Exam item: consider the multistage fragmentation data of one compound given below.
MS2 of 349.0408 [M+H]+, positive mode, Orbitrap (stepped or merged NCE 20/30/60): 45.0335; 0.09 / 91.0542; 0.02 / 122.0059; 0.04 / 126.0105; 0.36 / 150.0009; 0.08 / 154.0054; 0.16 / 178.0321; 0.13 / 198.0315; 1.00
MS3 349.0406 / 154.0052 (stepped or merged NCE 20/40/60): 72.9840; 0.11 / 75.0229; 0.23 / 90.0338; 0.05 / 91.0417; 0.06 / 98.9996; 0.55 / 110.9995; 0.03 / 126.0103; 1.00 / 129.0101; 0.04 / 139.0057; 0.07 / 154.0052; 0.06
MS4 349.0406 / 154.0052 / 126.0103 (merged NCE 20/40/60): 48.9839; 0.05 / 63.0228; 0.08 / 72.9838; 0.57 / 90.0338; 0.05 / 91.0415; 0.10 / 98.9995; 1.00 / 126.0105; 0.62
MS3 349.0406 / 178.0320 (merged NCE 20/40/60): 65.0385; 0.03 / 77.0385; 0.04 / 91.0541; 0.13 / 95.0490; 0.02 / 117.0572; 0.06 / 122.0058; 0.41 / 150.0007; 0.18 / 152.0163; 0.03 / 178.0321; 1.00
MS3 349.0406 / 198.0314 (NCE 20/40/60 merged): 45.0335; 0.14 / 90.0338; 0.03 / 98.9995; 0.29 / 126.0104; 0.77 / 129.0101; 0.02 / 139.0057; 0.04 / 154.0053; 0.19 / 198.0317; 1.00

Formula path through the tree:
C16H14ClN2O3S+, minus C9H9NO2S gives C7H5ClNO+, minus CO gives C6H5ClN+
C16H14ClN2O3S+, minus C7H6ClNO2 gives C9H8NOS+
C16H14ClN2O3S+, minus C7H5NOS gives C9H9ClNO2+
formula	C16H13ClN2O3S
smiles	O=C(Nc1ccc(Cl)cc1)OCCSc1nc2ccccc2o1
